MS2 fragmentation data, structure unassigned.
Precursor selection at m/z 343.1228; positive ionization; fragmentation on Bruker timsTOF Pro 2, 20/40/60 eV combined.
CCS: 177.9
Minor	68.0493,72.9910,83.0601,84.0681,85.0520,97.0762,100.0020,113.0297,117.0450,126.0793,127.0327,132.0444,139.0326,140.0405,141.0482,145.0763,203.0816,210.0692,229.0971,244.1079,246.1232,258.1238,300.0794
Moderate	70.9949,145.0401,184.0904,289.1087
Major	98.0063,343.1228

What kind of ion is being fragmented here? [M+H]+
Assigned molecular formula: C17H18N4O2S
Tentative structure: N#Cc1ccccc1OCC(=O)N1CCN(Cc2cscn2)CC1
